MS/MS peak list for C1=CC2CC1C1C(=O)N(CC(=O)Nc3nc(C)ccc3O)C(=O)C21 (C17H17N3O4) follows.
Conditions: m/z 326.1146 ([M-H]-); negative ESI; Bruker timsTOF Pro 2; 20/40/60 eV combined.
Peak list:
strong (>30%): 123.0573 [C6H7N2O-] 260.0691 [C12H10N3O4-] 326.1157 [C17H16N3O4-]
medium (5-30%): 96.0103 [C4H2NO2-] 162.0567 [C9H8NO2-]
weak (<5%): 149.0368 [C7H5N2O2-]
